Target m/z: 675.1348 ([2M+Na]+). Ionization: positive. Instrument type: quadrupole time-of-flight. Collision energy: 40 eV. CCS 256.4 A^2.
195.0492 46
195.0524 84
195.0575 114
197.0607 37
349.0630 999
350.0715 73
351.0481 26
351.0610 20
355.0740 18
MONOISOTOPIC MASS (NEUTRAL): 326.0725. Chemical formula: C17H14N2O3S. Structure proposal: O=C(O)CC(NC(=O)c1ccc2ncccc2c1)c1cccs1.
